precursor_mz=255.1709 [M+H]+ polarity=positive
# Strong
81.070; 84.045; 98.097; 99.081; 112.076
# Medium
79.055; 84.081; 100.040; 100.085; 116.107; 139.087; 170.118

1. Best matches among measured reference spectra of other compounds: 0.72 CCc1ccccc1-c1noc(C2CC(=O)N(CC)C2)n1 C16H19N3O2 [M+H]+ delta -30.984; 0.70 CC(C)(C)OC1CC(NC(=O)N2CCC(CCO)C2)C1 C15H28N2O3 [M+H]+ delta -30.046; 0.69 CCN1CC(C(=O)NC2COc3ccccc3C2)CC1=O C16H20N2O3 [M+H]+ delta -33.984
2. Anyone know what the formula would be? C13H22N2O3
3. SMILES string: CCN1CC(C(=O)NC2(C)CCOC2C)CC1=O
4. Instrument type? Bruker timsTOF Pro 2
5. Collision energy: 40 eV
6. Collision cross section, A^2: 156.7
